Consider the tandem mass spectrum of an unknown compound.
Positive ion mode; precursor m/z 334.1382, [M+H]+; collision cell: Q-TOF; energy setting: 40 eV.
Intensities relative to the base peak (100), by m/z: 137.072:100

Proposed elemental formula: C14H18F3N3O3. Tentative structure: O=C(NCc1cc2n(n1)CCCO2)C1(C(F)(F)F)CCOCC1. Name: N-({5H,6H,7H-pyrazolo[3,2-b][1,3]oxazin-2-yl}methyl)-4-(trifluoromethyl)oxane-4-carboxamide.
